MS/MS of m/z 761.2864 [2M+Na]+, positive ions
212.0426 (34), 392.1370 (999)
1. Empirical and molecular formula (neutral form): C23H19N3O2
2. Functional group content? amide, benzene ring
3. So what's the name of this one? N-(1,1-diphenylethyl)-4-oxo-3,4-dihydrophthalazine-1-carboxamide
4. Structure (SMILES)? CC(NC(=O)c1n[nH]c(=O)c2ccccc12)(c1ccccc1)c1ccccc1
5. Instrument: Bruker timsTOF Pro 2
6. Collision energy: 40 eV
7. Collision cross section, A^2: 266.0
